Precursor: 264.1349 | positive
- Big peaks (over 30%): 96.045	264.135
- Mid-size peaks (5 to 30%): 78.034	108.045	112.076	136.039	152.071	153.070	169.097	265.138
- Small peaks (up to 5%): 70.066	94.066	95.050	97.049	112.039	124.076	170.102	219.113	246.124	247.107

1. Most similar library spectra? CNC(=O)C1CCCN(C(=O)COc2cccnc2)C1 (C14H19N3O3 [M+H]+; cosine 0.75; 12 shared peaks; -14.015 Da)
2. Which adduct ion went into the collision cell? [M+H]+
3. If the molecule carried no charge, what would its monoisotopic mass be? 263.1270
4. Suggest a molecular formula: C13H17N3O3
5. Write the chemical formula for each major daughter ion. 169.097 C8H13N2O2+; 152.071 C8H10NO2+; 136.039 C7H6NO2+; 112.076 C6H10NO+; 108.045 C6H6NO+; 96.045 C5H6NO+; 94.066 C6H8N+; 78.034 C5H4N+
6. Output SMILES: CC1NC(=O)CCC1NC(=O)COc1cccnc1
7. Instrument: Bruker timsTOF Pro 2
8. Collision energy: 20/40/60 eV combined
9. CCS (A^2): 153.8
